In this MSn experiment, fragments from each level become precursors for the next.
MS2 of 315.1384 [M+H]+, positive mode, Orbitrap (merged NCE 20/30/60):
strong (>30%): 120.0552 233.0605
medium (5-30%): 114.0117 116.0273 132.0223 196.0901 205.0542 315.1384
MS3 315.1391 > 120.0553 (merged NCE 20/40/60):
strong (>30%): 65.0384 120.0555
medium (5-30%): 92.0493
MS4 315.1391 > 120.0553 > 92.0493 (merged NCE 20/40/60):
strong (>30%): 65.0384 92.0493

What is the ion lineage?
C15H19N6S+ -(C9H13N3S)-> C6H6N3+ -(N2)-> C6H6N+
1. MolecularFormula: C15H18N6S
2. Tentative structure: S=c1[nH]nc(Cn2nnc3ccccc32)n1C1CCCCC1
3. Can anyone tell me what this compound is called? 5-(1H-1,2,3-benzotriazol-1-ylmethyl)-4-cyclohexyl-2,4-dihydro-3H-1,2,4-triazole-3-thione
